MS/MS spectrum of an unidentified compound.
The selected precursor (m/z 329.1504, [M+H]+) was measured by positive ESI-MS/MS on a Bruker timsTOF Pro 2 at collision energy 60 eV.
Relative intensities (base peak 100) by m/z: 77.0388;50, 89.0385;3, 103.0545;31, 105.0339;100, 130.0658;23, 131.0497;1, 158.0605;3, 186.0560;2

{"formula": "C18H20N2O4", "groups": "ester; amide; benzene ring", "smiles": "Cc1nc(C(=O)OCC(=O)NC2CCCC2)c(-c2ccccc2)o1"}
